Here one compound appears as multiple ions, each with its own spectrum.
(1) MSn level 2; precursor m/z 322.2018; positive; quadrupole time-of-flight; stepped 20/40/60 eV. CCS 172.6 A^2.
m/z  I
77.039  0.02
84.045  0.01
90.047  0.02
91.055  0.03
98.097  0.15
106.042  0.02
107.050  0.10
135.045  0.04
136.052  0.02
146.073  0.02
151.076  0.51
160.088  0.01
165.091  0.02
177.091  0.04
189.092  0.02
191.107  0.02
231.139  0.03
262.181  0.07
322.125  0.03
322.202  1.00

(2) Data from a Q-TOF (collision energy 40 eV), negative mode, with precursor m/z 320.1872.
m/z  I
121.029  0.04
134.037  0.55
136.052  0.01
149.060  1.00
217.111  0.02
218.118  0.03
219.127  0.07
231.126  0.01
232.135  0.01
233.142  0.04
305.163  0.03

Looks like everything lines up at 321.1945 from 322.2018 as [M+H]+; 321.1945 from 320.1872 as [M-H]- neutral.
{"formula": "C18H27NO4", "fragments": "from the [M-H]- precursor, 233.142 C14H19NO2-, 219.127 C13H17NO2-, 149.060 C9H9O2-, 134.037 C8H6O2-, 121.029 C7H5O2-", "smiles": "COc1ccc(CCC2CCCCN2CCC(=O)O)cc1OC"}
